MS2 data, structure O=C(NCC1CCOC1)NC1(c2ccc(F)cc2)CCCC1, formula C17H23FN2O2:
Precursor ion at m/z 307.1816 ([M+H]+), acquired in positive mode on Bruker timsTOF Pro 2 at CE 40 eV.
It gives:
HIGH, > 30 %: 109.0454 [C7H6F+],163.0922 [C11H12F+]
MID, 5–30 %: 102.0920 [C5H12NO+]
LOW, ≤ 5 %: 67.0551 [C5H7+],83.0499 [C5H7O+],85.0656 [C5H9O+]
Collision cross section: 169.8
